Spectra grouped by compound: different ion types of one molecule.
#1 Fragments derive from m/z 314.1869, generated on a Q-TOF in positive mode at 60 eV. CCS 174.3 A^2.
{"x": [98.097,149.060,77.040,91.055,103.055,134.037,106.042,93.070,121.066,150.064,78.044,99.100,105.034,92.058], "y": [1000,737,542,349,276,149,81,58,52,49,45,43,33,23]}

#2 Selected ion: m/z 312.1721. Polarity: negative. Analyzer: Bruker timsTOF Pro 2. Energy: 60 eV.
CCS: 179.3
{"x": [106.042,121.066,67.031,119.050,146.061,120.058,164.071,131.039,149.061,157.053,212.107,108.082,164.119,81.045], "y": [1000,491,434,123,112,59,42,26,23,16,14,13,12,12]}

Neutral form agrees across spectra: 313.1796 from 314.1869 as [M+H]+; 313.1794 from 312.1721 as [M-H]-.
formula	C18H23N3O2
fragments	from the [M+H]+ precursor, 149.060 C9H9O2+; 103.055 C8H7+; 98.097 C6H12N+; 91.055 C7H7+; 77.040 C6H5+
smiles	CCc1ccc(C(=O)N2CCC(Cn3cccn3)CC2)c(O)c1
